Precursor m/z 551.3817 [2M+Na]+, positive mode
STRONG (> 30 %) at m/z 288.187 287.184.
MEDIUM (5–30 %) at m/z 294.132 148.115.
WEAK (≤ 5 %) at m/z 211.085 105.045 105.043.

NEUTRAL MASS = 264.1950
FORMULA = C14H24N4O
SMILES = C=C(C)CNC(=O)Nc1cnn(CC(C)C)c1CC
NAME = 1-[5-ethyl-1-(2-methylpropyl)-1H-pyrazol-4-yl]-3-(2-methylprop-2-en-1-yl)urea
INSTRUMENT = Bruker timsTOF Pro 2
COLLISION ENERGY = 40 eV
CCS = 247.0
